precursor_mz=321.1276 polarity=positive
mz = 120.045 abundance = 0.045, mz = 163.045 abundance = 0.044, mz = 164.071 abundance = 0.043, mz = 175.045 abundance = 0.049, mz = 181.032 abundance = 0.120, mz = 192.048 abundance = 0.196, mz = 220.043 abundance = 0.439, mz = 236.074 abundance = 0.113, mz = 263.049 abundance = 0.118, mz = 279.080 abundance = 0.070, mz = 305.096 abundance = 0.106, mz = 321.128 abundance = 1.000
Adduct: [M+H]+
Formula: C16H20N2O3S
Fragments: 305.096 C15H17N2O3S+, 279.080 C13H15N2O3S+, 263.049 C12H11N2O3S+, 236.074 C12H14NO2S+, 220.043 C11H10NO2S+, 192.048 C10H10NOS+, 175.045 C10H9NS+
Groups: amide; methoxy; benzene ring; thiazole
Smiles: COc1ccc(-c2nc(C)c(C(=O)NC(C)C)s2)cc1OC
Instrument: Bruker timsTOF Pro 2
Collision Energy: stepped 20/40/60 eV
Ccs: 182.3
